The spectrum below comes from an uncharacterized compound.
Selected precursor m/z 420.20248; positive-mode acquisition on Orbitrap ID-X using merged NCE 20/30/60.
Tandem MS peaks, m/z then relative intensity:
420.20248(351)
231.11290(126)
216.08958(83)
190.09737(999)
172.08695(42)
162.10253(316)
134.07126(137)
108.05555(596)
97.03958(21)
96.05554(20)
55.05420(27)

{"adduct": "[M+H]+", "formula": "C23H25N5O3", "rdbe": "14", "groups": "amide, methoxy, benzene ring, pyridine, piperidine", "smiles": "n1c(NC(=O)C2CCN(c3cnccn3)CC2)cccc1-c1cc(OC)cc(OC)c1"}
